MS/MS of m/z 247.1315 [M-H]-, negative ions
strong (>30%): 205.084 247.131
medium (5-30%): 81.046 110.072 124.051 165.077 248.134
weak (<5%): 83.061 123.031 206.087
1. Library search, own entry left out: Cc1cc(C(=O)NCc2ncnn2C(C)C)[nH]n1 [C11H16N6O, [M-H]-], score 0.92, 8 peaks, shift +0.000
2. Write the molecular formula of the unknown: C11H16N6O
3. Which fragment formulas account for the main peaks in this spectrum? 205.084 C8H9N6O-; 165.077 C7H9N4O-; 81.046 C4H5N2-
4. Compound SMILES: c1cc(C(=O)NCc2ncnn2C(C)C)n(C)n1
5. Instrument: Bruker timsTOF Pro 2
6. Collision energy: 20 eV
7. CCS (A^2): 156.5
